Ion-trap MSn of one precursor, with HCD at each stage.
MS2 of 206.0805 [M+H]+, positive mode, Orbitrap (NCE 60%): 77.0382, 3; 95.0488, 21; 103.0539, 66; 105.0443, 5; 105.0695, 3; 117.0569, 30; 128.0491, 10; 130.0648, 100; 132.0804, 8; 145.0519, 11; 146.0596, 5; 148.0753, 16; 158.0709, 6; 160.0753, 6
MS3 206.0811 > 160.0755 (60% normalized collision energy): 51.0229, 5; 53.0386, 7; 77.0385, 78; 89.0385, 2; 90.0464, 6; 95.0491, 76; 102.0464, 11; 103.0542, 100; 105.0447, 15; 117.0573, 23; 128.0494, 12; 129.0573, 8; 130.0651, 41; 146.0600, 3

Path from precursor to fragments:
C11H12NO3+ -(CH2O2)-> C10H10NO+
formula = C11H11NO3
smiles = COc1cccc2[nH]cc(CC(=O)O)c12
